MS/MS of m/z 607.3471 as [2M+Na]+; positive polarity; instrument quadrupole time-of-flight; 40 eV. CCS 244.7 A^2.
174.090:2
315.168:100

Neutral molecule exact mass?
292.1787
Which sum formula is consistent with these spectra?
C16H24N2O3
Major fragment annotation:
315.168 C16H24N2NaO3+
2D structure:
CC(NC(=O)NC(CO)Cc1ccccc1)C1CCCO1
